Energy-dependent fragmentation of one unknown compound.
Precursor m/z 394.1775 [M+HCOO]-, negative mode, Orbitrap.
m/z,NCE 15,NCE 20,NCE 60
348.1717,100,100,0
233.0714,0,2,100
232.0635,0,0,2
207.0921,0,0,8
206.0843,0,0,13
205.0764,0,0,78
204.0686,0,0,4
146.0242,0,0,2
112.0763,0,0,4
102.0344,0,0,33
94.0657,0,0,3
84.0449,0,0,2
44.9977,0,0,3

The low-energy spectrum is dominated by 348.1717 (C21H22N3O2-), the high-energy spectrum by 233.0714 (C15H9N2O-).
{"fragments": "348.1717 C21H22N3O2-; 233.0714 C15H9N2O-; 206.0843 C14H10N2-; 205.0764 C14H9N2-", "formula": "C21H23N3O2", "name": "rac-(2R,5S)-5-hydroxy-2-methyl-N-(2-phenyl-1H-indol-3-yl)piperidine-1-carboxamide", "smiles": "CC1CCC(O)CN1C(=O)Nc1c(-c2ccccc2)[nH]c2ccccc12"}
